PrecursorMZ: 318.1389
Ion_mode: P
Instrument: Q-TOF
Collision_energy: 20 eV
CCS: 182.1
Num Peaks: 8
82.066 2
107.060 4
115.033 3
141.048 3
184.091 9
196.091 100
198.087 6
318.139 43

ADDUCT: [M+H]+
NEUTRAL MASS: 317.1310
CANDIDATE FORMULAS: C16H25Cl2NO (+1.0 ppm), C15H19N5OS (+1.9 ppm), C11H24FNO6S (+2.5 ppm), C12H17F2N5O3 (+5.3 ppm), C16H20N3O2P (+7.3 ppm); 40 CHNOPSFCl formulas within 10 ppm
FORMULA: C15H19N5OS
FRAGMENTS: 196.091 C9H14N3S+; 184.091 C8H14N3S+; 107.060 C6H7N2+
RDBE: 9
GROUPS: amide, tertiary amine, pyridine, piperazine, thiazole
SMILES: Cc1csc(N2CCN(CC(=O)Nc3ccncc3)CC2)n1
